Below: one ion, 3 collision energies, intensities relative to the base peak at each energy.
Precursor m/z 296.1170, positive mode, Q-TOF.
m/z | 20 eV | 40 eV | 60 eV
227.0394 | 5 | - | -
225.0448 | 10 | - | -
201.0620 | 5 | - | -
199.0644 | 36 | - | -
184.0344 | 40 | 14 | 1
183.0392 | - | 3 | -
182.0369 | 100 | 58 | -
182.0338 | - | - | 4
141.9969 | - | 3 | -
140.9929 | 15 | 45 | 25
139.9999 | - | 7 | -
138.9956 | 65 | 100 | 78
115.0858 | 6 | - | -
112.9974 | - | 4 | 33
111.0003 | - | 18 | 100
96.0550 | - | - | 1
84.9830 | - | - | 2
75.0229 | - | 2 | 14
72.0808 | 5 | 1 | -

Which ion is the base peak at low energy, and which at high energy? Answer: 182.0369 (C9H9ClNO+) and 111.0003 (C6H4Cl+), respectively.
Selected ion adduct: [M+H]+. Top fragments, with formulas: 225.0448 C10H10ClN2O2+; 199.0644 C9H12ClN2O+; 182.0369 C9H9ClNO+; 138.9956 C7H4ClO+; 111.0003 C6H4Cl+; 75.0229 C6H3+. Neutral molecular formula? C14H18ClN3O2. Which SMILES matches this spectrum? O=C(NCCNC(=O)c1ccc(Cl)cc1)NCC1CC1.
